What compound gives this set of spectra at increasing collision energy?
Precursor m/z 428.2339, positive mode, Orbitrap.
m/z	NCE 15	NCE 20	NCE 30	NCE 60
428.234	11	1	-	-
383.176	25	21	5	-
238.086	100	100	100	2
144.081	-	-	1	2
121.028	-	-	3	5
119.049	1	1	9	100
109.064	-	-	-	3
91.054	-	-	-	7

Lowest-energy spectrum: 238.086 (C15H12NO2+) on top. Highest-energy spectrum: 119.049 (C8H7O+) on top.
Q: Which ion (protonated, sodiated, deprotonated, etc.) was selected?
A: [M+H]+
Q: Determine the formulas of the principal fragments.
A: 383.176 C25H23N2O2+; 238.086 C15H12NO2+; 119.049 C8H7O+
Q: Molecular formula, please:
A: C27H29N3O2
Q: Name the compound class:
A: Benzenoids > Benzene and substituted derivatives > Anilides
Q: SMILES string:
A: Cc1ccccc1C(=O)Nc1ccc(C(=O)N2CCCC(N(C)C)c3ccccc32)cc1
Q: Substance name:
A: Mozavaptan
